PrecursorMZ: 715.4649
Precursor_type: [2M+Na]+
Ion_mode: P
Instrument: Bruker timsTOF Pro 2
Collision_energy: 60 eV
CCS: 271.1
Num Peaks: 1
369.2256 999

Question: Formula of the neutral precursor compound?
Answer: C19H30N4O2
Question: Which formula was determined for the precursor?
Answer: C38H60N8NaO4+
